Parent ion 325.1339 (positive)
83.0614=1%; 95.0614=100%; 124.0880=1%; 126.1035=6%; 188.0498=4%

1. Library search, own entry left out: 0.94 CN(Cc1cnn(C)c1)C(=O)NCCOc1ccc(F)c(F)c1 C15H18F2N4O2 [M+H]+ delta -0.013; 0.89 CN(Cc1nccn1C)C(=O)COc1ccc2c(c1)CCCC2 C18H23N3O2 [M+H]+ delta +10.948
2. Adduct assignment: [M+H]+
3. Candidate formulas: C11H18F6N2O2 (-1.9 ppm), C14H20N4O3S (+3.1 ppm), C21H21ClO (-4.5 ppm), C16H21ClN2O3 (+7.9 ppm); 49 CHNOPSFCl formulas within 10 ppm
4. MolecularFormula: C14H20N4O3S
5. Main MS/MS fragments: 126.1035 C6H12N3+, 95.0614 C5H7N2+
6. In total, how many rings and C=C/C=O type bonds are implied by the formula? 7
7. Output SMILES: CN(Cc1nccn1C)S(=O)(=O)N1CCCC1c1ccco1
8. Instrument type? Bruker timsTOF Pro 2
9. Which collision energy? 40 eV
10. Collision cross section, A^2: 168.3
